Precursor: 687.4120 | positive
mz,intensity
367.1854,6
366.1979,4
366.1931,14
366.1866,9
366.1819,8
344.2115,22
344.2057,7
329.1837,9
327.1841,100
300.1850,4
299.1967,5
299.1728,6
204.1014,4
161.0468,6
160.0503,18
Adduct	[2M+H]+
Formula	C18H25N5O2
Fragments	160.0503 C8H6N3O+
Smiles	Cn1nnc2cc(C(=O)N(CCC3CCCCC3)CC(N)=O)ccc21
Instrument	Bruker timsTOF Pro 2
Collision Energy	40 eV
Ccs	267.1
